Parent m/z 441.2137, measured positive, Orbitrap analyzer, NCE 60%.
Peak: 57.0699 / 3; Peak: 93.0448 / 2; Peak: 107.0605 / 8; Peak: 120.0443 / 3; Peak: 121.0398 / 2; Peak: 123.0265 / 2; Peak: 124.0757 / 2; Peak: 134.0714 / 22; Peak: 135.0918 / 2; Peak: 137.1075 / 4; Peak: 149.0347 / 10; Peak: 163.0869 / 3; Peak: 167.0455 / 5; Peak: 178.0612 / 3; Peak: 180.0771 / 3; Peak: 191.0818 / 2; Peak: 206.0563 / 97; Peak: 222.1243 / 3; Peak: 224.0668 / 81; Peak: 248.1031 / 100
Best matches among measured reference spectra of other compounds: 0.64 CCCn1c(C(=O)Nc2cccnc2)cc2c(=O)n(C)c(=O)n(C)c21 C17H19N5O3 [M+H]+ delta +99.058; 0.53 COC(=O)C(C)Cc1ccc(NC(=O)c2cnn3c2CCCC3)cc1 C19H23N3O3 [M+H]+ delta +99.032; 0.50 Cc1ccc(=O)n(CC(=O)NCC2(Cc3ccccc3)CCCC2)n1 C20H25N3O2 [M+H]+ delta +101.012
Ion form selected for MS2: [M+H]+
Calc. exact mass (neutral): 440.2060
Molecular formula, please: C23H28N4O5
Determine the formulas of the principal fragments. 248.1031 C12H14N3O3+; 206.0563 C9H8N3O3+; 134.0714 C7H8N3+
Diagnostic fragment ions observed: 57.0699 = butyl cation
What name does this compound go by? butyl 4-(1,3-dimethyl-2,4-dioxo-7-propyl-2,3,4,7-tetrahydro-1H-pyrrolo(2,3-d)pyrimidine-6-carboxamido)benzoate
Structure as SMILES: CCCCOC(=O)c1ccc(NC(=O)c2cc3c(=O)n(C)c(=O)n(C)c3n2CCC)cc1
